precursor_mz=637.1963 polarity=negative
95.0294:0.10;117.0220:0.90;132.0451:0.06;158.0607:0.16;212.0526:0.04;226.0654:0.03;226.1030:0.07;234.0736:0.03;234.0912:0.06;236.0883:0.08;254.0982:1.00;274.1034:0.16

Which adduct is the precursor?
[2M-H]-
Computed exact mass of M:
319.1020
Provide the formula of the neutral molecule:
C17H15F2NO3
Molecular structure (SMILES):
O=C(O)c1ccc(C(=O)NCCCc2cccc(F)c2)c(F)c1
Substance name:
3-fluoro-4-{[3-(3-fluorophenyl)propyl]carbamoyl}benzoic acid
Which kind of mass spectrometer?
Bruker timsTOF Pro 2
Collision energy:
60 eV
CCS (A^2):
251.2
